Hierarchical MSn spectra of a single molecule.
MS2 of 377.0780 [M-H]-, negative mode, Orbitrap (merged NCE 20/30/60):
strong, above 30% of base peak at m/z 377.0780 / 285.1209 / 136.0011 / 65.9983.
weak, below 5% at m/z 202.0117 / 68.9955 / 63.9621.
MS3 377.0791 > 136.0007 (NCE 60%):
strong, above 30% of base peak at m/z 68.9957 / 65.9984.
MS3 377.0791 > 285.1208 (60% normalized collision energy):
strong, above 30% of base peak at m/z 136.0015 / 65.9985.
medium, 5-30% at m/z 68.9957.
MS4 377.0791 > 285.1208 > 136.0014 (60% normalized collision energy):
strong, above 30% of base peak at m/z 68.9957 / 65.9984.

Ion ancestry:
C15H16F3N2O4S- -(C11H15NO3S)-> C4HF3NO-
Chemical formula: C15H17F3N2O4S. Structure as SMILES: O=S(=O)(NC1CCCCCC1)c1ccc(-c2cc(C(F)(F)F)on2)o1. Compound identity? N-CYCLOHEPTYL-5-[5-(TRIFLUOROMETHYL)-1,2-OXAZOL-3-YL]FURAN-2-SULFONAMIDE.
